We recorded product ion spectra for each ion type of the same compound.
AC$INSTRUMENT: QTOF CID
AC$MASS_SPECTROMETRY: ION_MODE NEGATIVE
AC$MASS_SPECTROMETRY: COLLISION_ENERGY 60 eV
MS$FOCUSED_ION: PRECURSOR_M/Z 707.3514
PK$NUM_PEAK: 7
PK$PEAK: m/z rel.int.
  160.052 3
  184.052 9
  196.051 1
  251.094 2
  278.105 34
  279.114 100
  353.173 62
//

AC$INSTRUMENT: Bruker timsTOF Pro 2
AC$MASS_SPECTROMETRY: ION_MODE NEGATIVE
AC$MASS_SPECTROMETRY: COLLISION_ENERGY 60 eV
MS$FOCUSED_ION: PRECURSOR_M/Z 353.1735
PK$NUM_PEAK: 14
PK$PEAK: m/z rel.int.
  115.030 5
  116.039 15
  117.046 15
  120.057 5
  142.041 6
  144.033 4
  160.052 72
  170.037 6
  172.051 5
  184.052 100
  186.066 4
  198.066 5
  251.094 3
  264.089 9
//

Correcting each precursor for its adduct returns 354.1793 from 707.3514 as [2M-H]-, 354.1808 from 353.1735 as [M-H]-.
1. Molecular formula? C18H22N6O2
2. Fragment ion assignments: from the [M-H]- precursor, 264.089 C14H10N5O-; 184.052 C10H6N3O-; 160.052 C8H6N3O-; 117.046 C7H5N2-; 116.039 C7H4N2-
3. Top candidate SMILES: CN1CCOC(CNc2nc3ccccc3c(=O)[nH]2)C1c1ccnn1C
